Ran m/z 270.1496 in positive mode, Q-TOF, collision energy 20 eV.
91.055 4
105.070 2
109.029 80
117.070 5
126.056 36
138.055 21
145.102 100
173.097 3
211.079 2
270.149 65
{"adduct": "[M+H-H2O]+", "candidate_formulas": "C8H23FN5O3P (+2.2 ppm), C17H21NO3 (+2.6 ppm), C15H23F2NS (+3.3 ppm), C12H22ClN5O (+5.6 ppm), C15H18FN5 (-6.0 ppm); 16 CHNOPSFCl formulas within 10 ppm", "formula": "C17H21NO3", "fragments": "145.102 C11H13+, 126.056 C6H8NO2+, 109.029 C6H5O2+", "diagnostic_ions": "91.055 = benzyl/tropylium", "smiles": "c1(C)ccoc1C(=O)NCC(C)(CO)Cc1ccccc1"}
